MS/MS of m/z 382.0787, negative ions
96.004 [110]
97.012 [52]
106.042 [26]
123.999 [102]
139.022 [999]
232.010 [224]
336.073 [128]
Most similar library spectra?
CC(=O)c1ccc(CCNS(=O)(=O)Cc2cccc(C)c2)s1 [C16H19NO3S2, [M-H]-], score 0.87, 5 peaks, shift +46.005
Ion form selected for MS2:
[M+HCOO]-
Mass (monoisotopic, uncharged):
337.0806
Formula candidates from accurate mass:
C16H19NO3S2 (-0.4 ppm), C10H12N9O3P (+1.3 ppm), C15H19Cl2F2NO (-2.0 ppm), C9H16FN7O2S2 (+4.2 ppm); 40 CHNOPSFCl formulas within 5 ppm
Neutral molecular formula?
C16H19NO3S2
Elemental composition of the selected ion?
C17H20NO5S2-
Note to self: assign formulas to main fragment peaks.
336.073 C16H18NO3S2-; 232.010 C8H10NO3S2-; 139.022 C7H7OS-; 123.999 C6H4OS-; 97.012 C5H5S-; 96.004 C5H4S-
Structure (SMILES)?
c1(C(C)=O)ccc(CCNS(=O)(=O)CCc2ccccc2)s1
MS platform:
Orbitrap ID-X, MSn scans merged into one pseudo-MS2
CE:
merged NCE 15/20/40/60
